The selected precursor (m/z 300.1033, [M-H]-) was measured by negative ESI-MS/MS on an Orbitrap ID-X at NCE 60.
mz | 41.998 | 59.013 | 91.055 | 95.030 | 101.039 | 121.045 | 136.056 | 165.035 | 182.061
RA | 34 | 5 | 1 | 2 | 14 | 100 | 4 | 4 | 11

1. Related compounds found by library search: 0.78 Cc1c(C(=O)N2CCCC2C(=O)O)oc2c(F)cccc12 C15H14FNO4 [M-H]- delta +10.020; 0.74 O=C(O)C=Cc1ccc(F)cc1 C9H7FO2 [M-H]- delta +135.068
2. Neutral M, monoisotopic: 301.1114
3. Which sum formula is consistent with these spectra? C17H16FNO3
4. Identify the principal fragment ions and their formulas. 121.045 C8H6F-, 101.039 C8H5-, 41.998 CNO-
5. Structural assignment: O=C(O)CC(NC(=O)Cc1ccccc1)c1cccc(F)c1
